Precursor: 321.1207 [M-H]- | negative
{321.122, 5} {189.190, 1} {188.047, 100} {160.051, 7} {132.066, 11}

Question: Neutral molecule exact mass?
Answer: 322.1277
Question: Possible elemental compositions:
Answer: C14H18N4O5 (+0.8 ppm), C12H20F2N4O2S (+1.5 ppm), C11H22N4O5S (-9.7 ppm); 50 CHNOPSFCl formulas within 10 ppm
Question: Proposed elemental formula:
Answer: C14H18N4O5
Question: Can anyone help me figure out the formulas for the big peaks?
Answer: 188.047 C9H6N3O2-, 160.051 C8H6N3O-, 132.066 C5H10NO3-
Question: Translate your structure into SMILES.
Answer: COCCN(CC(=O)O)C(=O)Cc1c(C)[nH]c2ccnn2c1=O
Question: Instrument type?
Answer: Bruker timsTOF Pro 2
Question: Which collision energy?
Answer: 20 eV
Question: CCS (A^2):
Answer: 169.4
